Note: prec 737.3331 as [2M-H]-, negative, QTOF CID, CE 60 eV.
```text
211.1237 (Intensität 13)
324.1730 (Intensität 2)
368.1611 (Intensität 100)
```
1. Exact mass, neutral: 369.1689
2. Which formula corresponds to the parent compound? C20H23N3O4
3. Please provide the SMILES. CCc1ccc(-n2nc(C(=O)N3CCOC(C(=O)O)C3)c3c2CCC3)cc1
4. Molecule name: 4-[1-(4-ethylphenyl)-1H,4H,5H,6H-cyclopenta[c]pyrazole-3-carbonyl]morpholine-2-carboxylic acid
